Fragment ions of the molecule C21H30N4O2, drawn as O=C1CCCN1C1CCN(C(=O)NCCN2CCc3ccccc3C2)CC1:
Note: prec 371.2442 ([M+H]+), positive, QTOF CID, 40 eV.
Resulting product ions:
dominant: 203.1184 [C12H15N2O+] / 238.1555 [C12H20N3O2+] / 169.1341 [C9H17N2O+]. intermediate: 99.0557 [C4H7N2O+] / 152.1075 [C9H14NO+] / 119.0861 [C9H11+] / 84.0809 [C5H10N+]. minor: 160.1125 [C11H14N+] / 124.0761 [C7H10NO+].
Collision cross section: 185.1
